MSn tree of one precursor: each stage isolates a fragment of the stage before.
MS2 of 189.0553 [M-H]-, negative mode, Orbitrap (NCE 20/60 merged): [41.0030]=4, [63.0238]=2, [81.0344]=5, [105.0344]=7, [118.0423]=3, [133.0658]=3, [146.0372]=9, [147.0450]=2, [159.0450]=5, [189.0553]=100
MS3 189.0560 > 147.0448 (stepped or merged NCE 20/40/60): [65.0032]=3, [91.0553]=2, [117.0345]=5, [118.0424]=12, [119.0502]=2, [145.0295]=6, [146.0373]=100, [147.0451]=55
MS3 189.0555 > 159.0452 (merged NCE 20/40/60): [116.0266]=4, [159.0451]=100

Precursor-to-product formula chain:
C11H9O3- -(C2H2O)-> C9H7O2-
C11H9O3- -(CH2O)-> C10H7O2-
Question: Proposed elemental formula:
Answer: C11H10O3
Question: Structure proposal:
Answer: Cc1cc2c(C)cc(O)cc2c(=O)o1
